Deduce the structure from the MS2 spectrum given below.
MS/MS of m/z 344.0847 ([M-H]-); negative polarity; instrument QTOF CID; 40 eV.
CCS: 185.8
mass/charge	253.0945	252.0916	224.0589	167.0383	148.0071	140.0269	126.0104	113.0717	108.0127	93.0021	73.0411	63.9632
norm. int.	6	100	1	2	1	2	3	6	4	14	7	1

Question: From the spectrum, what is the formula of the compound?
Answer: C14H20ClN3O3S
Question: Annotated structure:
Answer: CCS(=O)(=O)NCC(=O)NC1CCN(c2cccc(Cl)c2)C1
Question: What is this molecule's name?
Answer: N-[1-(3-chlorophenyl)pyrrolidin-3-yl]-2-ethanesulfonamidoacetamide
